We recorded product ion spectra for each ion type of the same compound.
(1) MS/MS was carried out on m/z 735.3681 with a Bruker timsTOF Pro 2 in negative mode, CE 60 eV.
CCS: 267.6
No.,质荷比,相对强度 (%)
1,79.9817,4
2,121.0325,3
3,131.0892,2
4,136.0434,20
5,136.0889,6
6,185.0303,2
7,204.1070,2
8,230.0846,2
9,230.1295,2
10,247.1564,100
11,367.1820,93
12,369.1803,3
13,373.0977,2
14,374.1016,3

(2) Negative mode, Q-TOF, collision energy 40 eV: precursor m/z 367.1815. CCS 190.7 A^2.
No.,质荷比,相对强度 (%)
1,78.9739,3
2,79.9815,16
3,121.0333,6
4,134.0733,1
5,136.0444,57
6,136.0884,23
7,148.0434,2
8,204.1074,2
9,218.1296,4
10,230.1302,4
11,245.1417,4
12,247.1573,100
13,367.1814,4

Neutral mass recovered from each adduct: 368.1877 from 735.3681 as [2M-H]-; 368.1888 from 367.1815 as [M-H]-.
Assigned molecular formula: C17H28N4O3S
What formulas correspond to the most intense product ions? from the [2M-H]- precursor, 247.1564 C13H19N4O-; 136.0889 C7H10N3-; 136.0434 C4H10NO2S-; 79.9817 H2NO2S-
Can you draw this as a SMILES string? CCCCS(=O)(=O)N1CCC(C(=O)Nc2c3c(nn2C)CCC3)CC1
